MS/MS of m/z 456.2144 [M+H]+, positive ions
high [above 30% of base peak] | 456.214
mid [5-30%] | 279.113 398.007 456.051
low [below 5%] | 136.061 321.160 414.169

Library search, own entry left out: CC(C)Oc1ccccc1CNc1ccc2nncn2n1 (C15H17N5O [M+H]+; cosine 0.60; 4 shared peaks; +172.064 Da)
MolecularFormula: C25H25N7O2
Which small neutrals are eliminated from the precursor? C3H6 (propene) to 414.169
Total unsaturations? 17
Candidate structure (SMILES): CC(Nc1ncnc(N)c1C#N)c1cc2cccc(-c3ccc(=O)n(C)c3)c2c(=O)n1C(C)C
Which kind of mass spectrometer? Orbitrap ID-X
Collision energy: NCE 20
